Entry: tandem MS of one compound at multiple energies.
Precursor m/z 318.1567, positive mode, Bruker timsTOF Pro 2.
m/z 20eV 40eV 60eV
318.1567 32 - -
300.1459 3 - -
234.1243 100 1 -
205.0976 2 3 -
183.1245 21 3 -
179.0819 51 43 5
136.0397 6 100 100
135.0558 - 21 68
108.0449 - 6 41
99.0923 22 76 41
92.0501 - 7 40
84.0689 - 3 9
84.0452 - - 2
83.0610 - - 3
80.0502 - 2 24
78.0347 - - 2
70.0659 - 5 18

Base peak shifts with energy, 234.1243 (C12H16N3O2+) first, then 136.0397 (C7H6NO2+) at the top of the ramp.
Adduct: [M+H]+
Formula: C15H19N5O3
Name: 3-methyl-5-{4-[(5-methyl-1,2,4-oxadiazol-3-yl)methyl]piperazine-1-carbonyl}pyridin-4-ol
Smiles: Cc1nc(CN2CCN(C(=O)c3cncc(C)c3O)CC2)no1
